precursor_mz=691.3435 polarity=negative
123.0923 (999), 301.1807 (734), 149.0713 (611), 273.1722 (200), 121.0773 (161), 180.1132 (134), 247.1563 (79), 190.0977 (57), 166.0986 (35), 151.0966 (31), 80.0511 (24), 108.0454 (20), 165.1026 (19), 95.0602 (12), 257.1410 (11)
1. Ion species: [2M-H]-
2. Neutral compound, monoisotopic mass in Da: 346.1753
3. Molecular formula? C16H22N6O3
4. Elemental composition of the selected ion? C32H43N12O6-
5. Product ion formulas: 190.0977 C10H12N3O-; 180.1132 C9H14N3O-; 149.0713 C8H9N2O-; 123.0923 C7H11N2-; 121.0773 C7H9N2-
6. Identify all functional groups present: carboxylic acid; amide; piperidine; pyrazole
7. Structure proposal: Cc1nn(C)cc1CCC(=O)N1CCCC(n2cc(C(=O)O)nn2)C1
8. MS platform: Bruker timsTOF Pro 2
9. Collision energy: 60 eV
10. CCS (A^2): 252.8
